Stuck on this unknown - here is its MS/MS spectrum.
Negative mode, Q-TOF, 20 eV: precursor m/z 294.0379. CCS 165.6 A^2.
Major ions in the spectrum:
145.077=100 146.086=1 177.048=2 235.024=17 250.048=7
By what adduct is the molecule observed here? [M-H]-
Which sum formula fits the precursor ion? C12H12N3O2S2-
Key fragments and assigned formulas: 250.048 C11H12N3S2-
m/z 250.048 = C11H12N3S2-
Which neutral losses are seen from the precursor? CO2 (carbon dioxide) to 250.048
Formula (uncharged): C12H13N3O2S2
How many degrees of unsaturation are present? 8
What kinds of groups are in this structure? carboxylic acid; aniline nitrogen; thioether; benzene ring
Structural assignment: Cc1cccc(C)c1Nc1nnc(SCC(=O)O)s1
Identified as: 2-({5-[(2,6-dimethylphenyl)amino]-1,3,4-thiadiazol-2-yl}sulfanyl)acetic acid
